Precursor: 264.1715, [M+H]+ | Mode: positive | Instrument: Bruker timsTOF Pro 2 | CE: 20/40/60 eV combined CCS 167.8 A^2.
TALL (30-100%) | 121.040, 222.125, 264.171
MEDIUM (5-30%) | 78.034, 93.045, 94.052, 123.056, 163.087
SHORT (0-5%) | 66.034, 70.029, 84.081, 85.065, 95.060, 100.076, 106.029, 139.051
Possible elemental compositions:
C7H21N9S (+0.6 ppm), C12H26NO3P (-3.1 ppm), C14H21N3O2 (+3.2 ppm); 8 CHNOPSFCl formulas within 10 ppm
Anyone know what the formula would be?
C14H21N3O2
Write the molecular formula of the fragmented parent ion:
C14H22N3O2+
Propose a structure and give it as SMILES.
CC(C)Nc1ccc(C(=O)N2CCCC2CO)cn1
